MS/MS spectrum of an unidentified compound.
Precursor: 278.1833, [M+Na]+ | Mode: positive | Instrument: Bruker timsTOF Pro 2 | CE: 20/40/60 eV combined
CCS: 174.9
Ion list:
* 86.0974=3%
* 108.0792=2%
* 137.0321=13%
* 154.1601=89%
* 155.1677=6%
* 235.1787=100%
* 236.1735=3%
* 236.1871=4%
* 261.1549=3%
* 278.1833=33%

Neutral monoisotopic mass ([M+Na]+): 278.1833 - 22.9892 = 255.1941 Da
A 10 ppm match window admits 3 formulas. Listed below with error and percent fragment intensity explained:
C13H25N3O2 -2.3 ppm, 99%
C11H24F3N3 +7.2 ppm, 6%
C9H21N9 +8.2 ppm, 5%
Since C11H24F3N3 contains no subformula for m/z 235.1787, and C13H25N3O2 yields C12H24N2NaO+, the latter is preferred.
In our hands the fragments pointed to C13H25N3O2: -2.3 ppm, RDBE 3.
Peak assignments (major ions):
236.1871 C12H25N2NaO+, loss of CNO
235.1787 C12H24N2NaO+, loss of isocyanic acid (CHNO)
155.1677 C10H21N+, loss of C3H4N2NaO2
154.1601 C10H20N+, loss of C3H5N2NaO2
137.0321 C4H6N2NaO2+, loss of C9H19N
Everything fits CCCC1CCCN(CCC(=O)NC(N)=O)CC1, a C13H25N3O2 molecule.
Similar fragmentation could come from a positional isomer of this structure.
